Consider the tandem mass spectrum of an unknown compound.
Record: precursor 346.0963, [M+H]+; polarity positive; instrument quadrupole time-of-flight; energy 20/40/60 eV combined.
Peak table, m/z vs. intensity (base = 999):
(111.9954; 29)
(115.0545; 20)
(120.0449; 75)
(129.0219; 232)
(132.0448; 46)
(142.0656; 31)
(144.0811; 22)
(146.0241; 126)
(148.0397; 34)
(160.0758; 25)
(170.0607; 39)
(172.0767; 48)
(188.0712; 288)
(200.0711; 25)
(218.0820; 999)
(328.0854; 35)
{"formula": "C17H16ClN3O3", "smiles": "O=C(Nc1ccc(Cl)cn1)c1ccccc1NC(=O)C1CCOC1"}
